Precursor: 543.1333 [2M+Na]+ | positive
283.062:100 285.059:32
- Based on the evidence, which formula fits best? C14H13ClN2O
- MS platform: Bruker timsTOF Pro 2
- CE: stepped 20/40/60 eV
- CCS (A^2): 225.4
